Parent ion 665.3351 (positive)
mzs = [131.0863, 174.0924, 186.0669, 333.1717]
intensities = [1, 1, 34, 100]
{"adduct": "[2M+H]+", "neutral_mass": "332.1637", "formula": "C20H20N4O", "smiles": "Cc1c(C(=O)N2CCc3ccccc3C2C)cnn1-c1ccccn1", "instrument": "Bruker timsTOF Pro 2", "collision_energy": "stepped 20/40/60 eV", "ccs": "253.1"}
